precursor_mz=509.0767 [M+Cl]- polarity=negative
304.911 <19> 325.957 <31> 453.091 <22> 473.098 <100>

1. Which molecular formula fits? C22H24BrFN4O2
2. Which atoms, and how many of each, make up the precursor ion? C22H24BrClFN4O2-
3. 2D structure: COc1cc2c(Nc3ccc(Br)cc3F)ncnc2cc1OCC1CCN(C)CC1
4. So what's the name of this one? Vandetanib
5. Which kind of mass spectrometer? Orbitrap ID-X
6. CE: stepped or merged NCE 15/20/60
